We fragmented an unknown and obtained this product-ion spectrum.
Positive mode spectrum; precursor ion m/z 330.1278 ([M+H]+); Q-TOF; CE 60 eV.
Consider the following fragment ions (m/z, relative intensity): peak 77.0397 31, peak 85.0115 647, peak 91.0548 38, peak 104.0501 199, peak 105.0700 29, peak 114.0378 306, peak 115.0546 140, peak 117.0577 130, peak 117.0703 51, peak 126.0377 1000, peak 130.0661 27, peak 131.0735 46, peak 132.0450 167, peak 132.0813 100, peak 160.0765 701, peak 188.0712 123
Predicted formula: C17H19N3O2S
SMILES: Cc1nc(C)c(CNC(=O)c2cccc(N3CCCC3=O)c2)s1
